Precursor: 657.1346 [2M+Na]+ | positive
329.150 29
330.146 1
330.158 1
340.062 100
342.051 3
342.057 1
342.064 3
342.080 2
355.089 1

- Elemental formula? C16H15NO4S
- Annotate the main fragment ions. 340.062 C16H15NNaO4S+
- Instrument: Bruker timsTOF Pro 2
- Collision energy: 20 eV
- Collision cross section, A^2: 245.0
